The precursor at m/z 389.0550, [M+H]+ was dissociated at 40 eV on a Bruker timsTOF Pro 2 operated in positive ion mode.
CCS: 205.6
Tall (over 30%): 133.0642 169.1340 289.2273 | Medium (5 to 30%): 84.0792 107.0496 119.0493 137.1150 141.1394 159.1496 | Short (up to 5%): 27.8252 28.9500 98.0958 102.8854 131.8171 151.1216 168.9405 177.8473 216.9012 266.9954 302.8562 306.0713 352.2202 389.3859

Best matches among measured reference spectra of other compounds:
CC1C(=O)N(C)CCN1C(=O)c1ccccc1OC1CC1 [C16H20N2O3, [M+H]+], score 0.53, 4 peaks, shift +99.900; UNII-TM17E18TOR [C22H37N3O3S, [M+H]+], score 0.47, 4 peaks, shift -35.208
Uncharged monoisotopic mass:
388.0475
What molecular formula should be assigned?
C14H14F2N4O3S2
How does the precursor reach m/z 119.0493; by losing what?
C6H8F2N4O2S2
Top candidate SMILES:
Cc1cc(N2CCCS2(=O)=O)ccc1C(=O)Nc1nnc(C(F)F)s1
Exam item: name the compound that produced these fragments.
N-[5-(difluoromethyl)-1,3,4-thiadiazol-2-yl]-4-(1,1-dioxo-1lambda6,2-thiazolidin-2-yl)-2-methylbenzamide
